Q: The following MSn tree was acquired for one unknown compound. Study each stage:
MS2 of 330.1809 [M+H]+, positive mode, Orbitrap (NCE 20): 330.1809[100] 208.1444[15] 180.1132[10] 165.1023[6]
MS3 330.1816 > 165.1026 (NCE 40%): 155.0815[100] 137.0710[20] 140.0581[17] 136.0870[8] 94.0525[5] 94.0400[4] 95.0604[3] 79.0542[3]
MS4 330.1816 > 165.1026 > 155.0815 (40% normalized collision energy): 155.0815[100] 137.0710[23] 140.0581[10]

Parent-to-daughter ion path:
C18H24N3O3+ -(C9H11NO2)-> C9H13N2O+
FORMULA: C18H23N3O3
SMILES: CCn1nc(C(C)C)cc1C(=O)N1CCOc2cc(O)ccc2C1
NAME: 4-[1-ethyl-3-(propan-2-yl)-1H-pyrazole-5-carbonyl]-2,3,4,5-tetrahydro-1,4-benzoxazepin-8-ol
